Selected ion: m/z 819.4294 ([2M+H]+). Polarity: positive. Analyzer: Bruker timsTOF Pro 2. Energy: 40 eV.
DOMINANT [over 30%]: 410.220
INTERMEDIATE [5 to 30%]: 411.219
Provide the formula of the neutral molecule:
C22H27N5O3
Fragment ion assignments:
410.220 C22H28N5O3+
Rings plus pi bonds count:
12
